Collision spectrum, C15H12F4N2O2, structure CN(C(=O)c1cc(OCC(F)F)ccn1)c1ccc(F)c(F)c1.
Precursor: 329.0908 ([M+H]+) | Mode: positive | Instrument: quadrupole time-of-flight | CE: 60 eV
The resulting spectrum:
65.0208	2	C2H3F2+
75.0114	5
76.0190	34
83.0300	10	C2H5F2O+
84.0254	2
88.0201	2
90.0343	3	C6H4N+
93.0214	26	C5H3NO+
94.0289	9	C5H4NO+
96.0248	60
103.0360	3
110.0405	4	C6H5FN+
111.0251	2
131.0313	3
138.0355	14	C7H5FNO+
158.0419	100
176.0526	6
CCS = 163.9
